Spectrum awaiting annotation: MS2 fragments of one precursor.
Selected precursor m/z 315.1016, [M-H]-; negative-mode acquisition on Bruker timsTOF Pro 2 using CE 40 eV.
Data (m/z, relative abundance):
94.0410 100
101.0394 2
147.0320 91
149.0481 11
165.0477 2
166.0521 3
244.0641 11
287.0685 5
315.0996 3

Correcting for [M-H]-, the parent compound comes out at 315.1016 + 1.0073 = 316.1089 Da.
Elemental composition C16H17ClN4O (-0.7 ppm, RDBE 10), picked from 60 formulas within 10 ppm.
Explained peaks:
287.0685 C14H12ClN4O-, loss of ethylene (C2H4)
244.0641 C13H11ClN3-, loss of C3H5NO
94.0410 C4H4N3-, loss of C12H12ClNO
Matched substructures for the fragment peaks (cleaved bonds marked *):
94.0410 *c1cncnc1N
Conclusion: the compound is Nc1ncncc1C(=O)NCC1(c2ccc(Cl)cc2)CCC1, formula C16H17ClN4O.
